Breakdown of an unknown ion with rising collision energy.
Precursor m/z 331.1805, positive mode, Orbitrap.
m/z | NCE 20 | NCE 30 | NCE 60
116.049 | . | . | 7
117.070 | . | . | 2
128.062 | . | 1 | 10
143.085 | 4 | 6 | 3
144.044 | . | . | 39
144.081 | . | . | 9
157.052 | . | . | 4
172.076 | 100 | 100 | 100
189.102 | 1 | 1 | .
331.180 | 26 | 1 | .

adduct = [M+H-H2O]+
formula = C22H24N2O2
smiles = C1CC1(CNC(=O)c1cn(CC)c2ccccc12)C(O)c1ccccc1
